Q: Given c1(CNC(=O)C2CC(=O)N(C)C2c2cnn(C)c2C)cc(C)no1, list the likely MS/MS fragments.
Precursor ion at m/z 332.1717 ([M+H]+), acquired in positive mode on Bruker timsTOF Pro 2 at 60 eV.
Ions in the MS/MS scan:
96.0449:462 98.0601:367 109.0771:194 133.0763:999 135.0921:685 138.1030:416 149.0716:222 161.0716:500
Collision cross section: 173.3
